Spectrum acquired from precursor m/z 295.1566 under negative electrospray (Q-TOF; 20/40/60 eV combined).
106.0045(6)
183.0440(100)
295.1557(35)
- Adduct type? [M-H]-
- Which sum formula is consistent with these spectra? C17H20N4O
- Predicted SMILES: N#Cc1nc(-c2ccccc2)oc1NCCN1CCCCC1
